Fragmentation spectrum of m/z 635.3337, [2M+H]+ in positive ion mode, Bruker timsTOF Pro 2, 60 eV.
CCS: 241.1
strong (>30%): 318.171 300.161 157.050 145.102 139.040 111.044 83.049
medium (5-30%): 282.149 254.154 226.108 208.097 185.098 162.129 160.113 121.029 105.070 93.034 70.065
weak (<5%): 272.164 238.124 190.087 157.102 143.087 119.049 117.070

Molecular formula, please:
C18H23NO4
Ion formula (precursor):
C36H47N2O8+
Which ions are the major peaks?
318.171 C18H24NO4+, 145.102 C11H13+, 139.040 C7H7O3+
Translate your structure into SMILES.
OC1CC(C(=O)N2CCCC2c2ccccc2C)=CC(O)C1O
